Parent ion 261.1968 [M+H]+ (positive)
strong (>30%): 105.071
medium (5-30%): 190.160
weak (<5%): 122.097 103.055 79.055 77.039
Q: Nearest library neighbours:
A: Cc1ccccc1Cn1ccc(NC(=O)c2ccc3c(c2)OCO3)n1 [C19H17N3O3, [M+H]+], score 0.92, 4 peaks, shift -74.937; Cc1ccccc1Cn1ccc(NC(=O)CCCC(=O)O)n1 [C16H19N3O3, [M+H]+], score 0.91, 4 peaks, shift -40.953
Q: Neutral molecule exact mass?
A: 260.1889
Q: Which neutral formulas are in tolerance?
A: C13H25FN2O2 (-1.9 ppm), C16H24N2O (+2.5 ppm), C14H29O2P (-3.8 ppm), C9H21FN8 (+8.5 ppm); 5 CHNOPSFCl formulas within 10 ppm
Q: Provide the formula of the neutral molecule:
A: C16H24N2O
Q: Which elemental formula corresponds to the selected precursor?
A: C16H25N2O+
Q: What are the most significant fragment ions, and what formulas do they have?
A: 190.160 C13H20N+, 122.097 C8H12N+, 105.071 C8H9+, 103.055 C8H7+
Q: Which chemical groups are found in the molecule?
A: amide, primary amine, benzene ring
Q: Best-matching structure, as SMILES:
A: CC(N)C(=O)N(CCc1ccccc1)C1CCCC1
Q: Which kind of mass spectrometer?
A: Bruker timsTOF Pro 2
Q: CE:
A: 40 eV
Q: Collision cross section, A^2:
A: 161.5
